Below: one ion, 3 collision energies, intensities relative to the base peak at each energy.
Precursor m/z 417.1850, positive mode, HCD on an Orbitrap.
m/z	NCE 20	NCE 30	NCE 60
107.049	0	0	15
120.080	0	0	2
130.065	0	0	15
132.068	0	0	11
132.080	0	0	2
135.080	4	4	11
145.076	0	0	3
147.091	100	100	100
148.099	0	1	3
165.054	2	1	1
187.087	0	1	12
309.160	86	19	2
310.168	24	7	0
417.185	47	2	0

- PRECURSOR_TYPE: [M+H]+
- Formula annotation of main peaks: 310.168 C19H22N2O2+, 309.160 C19H21N2O2+, 187.087 C11H11N2O+, 147.091 C9H11N2+, 135.080 C9H11O+, 130.065 C9H8N+, 107.049 C7H7O+
- Formula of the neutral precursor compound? C22H28N2O4S
- Resolved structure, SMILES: c12ccc(NC(=O)Cc3ccc(OCC)cc3)cc1CCCN2S(=O)(=O)CCC
